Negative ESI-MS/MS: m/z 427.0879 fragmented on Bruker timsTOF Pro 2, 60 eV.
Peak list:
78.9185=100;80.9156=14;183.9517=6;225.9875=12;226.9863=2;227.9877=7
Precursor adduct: [M+HCOO]-
What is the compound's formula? C17H23BrN2O3
Identify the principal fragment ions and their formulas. 225.9875 C9H9BrNO-, 183.9517 C7H5BrO-, 78.9185 Br-
Structure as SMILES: O=C(NC1CCCC1CCO)N1CCOc2cc(Br)ccc2C1
What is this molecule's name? 8-bromo-N-[2-(2-hydroxyethyl)cyclopentyl]-2,3,4,5-tetrahydro-1,4-benzoxazepine-4-carboxamide
